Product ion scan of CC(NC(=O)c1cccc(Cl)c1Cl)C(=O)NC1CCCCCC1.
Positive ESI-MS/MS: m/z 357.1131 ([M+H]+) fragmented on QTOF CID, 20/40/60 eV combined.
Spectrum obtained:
> 30 %: [114.1286 [C7H16N+]; 172.9563 [C7H3Cl2O+]]
5–30 %: [97.1019 [C7H13+]; 144.9617 [C6H3Cl2+]; 215.9983 [C9H8Cl2NO+]; 243.9931 [C10H8Cl2NO2+]]
≤ 5 %: [108.9847 [C6H2Cl+]]
CCS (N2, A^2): 187.5
